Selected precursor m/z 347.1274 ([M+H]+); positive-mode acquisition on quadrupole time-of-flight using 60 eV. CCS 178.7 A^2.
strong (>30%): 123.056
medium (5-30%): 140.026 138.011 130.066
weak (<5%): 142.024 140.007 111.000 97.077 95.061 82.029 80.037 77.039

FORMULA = C17H19ClN4O2
SMILES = Cc1cc(C(=O)N(C)C2CCN(c3ccccc3Cl)C2=O)n(C)n1
